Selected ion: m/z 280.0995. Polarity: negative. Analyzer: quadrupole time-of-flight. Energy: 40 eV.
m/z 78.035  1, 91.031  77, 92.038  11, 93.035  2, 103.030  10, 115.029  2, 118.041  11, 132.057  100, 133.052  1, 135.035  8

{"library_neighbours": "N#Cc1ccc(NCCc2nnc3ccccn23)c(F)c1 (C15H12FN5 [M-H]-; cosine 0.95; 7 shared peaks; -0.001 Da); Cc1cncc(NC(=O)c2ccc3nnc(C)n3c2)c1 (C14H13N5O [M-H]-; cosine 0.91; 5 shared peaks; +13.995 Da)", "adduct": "[M-H]-", "candidate_formulas": "C7H16FN7O2S (-0.9 ppm), C12H18F3NOS (+2.3 ppm), C15H12FN5 (-3.2 ppm), C12H21F2NS2 (-5.6 ppm), C7H19N7OS2 (-8.8 ppm); 25 CHNOPSFCl formulas within 10 ppm", "formula": "C15H12FN5", "fragments": "132.057 C7H6N3-; 118.041 C6H4N3-; 103.030 C6H3N2-", "rdbe": "12", "smiles": "c1cccc2nnc(CCNc3cccc(F)c3C#N)n12", "name": "2-fluoro-6-[(2-{[1,2,4]triazolo[4,3-a]pyridin-3-yl}ethyl)amino]benzonitrile"}
